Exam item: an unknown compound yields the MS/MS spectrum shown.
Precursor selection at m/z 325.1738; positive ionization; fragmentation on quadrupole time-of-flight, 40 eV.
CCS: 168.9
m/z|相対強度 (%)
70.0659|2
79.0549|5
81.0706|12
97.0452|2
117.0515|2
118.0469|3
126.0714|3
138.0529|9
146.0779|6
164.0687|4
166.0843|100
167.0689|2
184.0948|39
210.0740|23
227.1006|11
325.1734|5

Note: [M+H]+ assumed; M = 325.1738 - 1.0073 = 324.1665 Da.
At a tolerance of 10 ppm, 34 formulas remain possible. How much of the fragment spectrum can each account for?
C14H23F3N2O3 +1.4 ppm, 100%
C12H20N8O3 +2.1 ppm, 97%
C12H28N4O2S2 +3.6 ppm, 97%
C10H19F3N8O +9.7 ppm, 100%
Coverage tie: C14H23F3N2O3 and C10H19F3N8O. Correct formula C14H23F3N2O3, mass error +1.4 ppm, RDBE 3.
Assigned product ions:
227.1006 C8H14F3N2O2+, loss of C6H10O
210.0740 C8H11F3NO2+, loss of C6H13NO
184.0948 C7H13F3NO+, loss of C7H11NO2
166.0843 C7H11F3N+, loss of C7H13NO3
164.0687 C7H9F3N+, loss of C7H15NO3
146.0779 C7H10F2N+, loss of C7H14FNO3
138.0529 C5H7F3N+, loss of C9H17NO3
81.0706 C6H9+, loss of C8H15F3N2O3
Fragment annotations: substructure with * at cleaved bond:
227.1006 *NC(=O)N1CCC(C(F)(F)F)C(CO)C1
210.0740 *C(=O)N1CCC(C(F)(F)F)C(CO)C1
184.0948 *N1CCC(C(F)(F)F)C(CO)C1
166.0843 *CC1CN(*)CCC1C(F)(F)F
The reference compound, CCC1OCCC1NC(=O)N1CCC(C(F)(F)F)C(CO)C1, has the formula C14H23F3N2O3.
